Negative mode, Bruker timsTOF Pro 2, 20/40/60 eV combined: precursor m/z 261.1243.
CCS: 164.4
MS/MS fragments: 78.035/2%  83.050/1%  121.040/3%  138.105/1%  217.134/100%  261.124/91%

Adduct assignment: [M-H]-
Formula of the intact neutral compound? C14H18N2O3
Fragment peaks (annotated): 217.134 C13H17N2O-
Functional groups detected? carboxylic acid, amide, pyridine
Give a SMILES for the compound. O=C(O)CC1CCCN(C(=O)c2ccccn2)CC1
Compound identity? 2-[1-(pyridine-2-carbonyl)azepan-4-yl]acetic acid
